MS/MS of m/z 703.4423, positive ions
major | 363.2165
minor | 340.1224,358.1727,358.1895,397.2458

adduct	[2M+Na]+
neutral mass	340.2263
formula	C20H28N4O
instrument	Bruker timsTOF Pro 2
collision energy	20/40/60 eV combined
